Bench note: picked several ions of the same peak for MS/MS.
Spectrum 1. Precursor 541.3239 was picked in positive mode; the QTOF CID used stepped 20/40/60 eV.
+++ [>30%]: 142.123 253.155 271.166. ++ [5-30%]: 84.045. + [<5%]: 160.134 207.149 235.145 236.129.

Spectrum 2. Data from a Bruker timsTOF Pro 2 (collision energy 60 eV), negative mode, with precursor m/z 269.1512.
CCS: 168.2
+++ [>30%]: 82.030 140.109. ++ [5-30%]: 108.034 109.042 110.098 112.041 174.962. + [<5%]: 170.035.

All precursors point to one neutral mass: 270.1583 from 541.3239 as [2M+H]+; 270.1585 from 269.1512 as [M-H]-.
Give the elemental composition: C13H22N2O4
Which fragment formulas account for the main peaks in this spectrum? from the [2M+H]+ precursor, 271.166 C13H23N2O4+; 253.155 C13H21N2O3+; 235.145 C13H19N2O2+; 142.123 C8H16NO+; 84.045 C4H6NO+
Compound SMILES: CC(C)CC(CNC(=O)C1CCC(=O)N1)CC(=O)O
